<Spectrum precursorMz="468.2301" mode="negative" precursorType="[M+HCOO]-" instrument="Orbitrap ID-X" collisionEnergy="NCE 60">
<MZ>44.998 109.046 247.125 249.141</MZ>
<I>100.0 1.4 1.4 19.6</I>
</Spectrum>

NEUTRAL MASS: 423.2322
FORMULA: C25H30FN3O2
RDBE: 12
SMILES: Cc1ccc(CNC(=O)C2CCN(C(=O)NC3CC(c4ccccc4)C3)CC2)cc1F
